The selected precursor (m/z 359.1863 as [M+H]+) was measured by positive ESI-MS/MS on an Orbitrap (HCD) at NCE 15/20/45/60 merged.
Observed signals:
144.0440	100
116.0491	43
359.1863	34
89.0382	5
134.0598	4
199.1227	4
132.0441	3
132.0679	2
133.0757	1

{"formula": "C22H22N4O", "fragments": "199.1227 C13H15N2+; 144.0440 C9H6NO+; 134.0598 C8H8NO+; 116.0491 C8H6N+; 89.0382 C7H5+", "smiles": "O=C(c1ccc(C#N)cc1C)N1CCC(Cc2nc3ccccc3[nH]2)CC1"}
